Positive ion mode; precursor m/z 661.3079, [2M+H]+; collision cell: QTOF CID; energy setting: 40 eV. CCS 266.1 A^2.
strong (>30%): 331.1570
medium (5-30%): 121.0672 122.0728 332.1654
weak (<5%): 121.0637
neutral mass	330.1514
formula	C17H22N4OS
rdbe	9
groups	methoxy, tertiary amine, benzene ring, piperazine
smiles	O(C)c1ccc(CN2CCN(c3nnc(C4CC4)s3)CC2)cc1
